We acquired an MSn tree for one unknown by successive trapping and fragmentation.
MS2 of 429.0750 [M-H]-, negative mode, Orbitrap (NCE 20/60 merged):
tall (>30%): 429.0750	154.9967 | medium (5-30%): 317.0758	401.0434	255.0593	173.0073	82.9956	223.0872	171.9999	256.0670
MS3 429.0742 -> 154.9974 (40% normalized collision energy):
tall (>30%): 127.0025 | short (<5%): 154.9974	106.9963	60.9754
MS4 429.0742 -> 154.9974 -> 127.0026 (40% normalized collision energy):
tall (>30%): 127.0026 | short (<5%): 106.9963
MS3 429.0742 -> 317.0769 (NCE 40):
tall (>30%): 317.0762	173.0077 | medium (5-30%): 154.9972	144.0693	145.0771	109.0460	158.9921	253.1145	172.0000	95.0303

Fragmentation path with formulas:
C21H18FN2O3S2- -(C14H14N2O2S)-> C7H4FOS- -(CO)-> C6H4FS-
C21H18FN2O3S2- -(C5H4OS)-> C16H14FN2O2S-
Question: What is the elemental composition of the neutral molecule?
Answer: C21H19FN2O3S2
Question: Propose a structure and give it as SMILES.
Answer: Cc1cc(F)ccc1S(=O)(=O)Nc1ccc2c(c1)N(C(=O)c1cccs1)CCC2
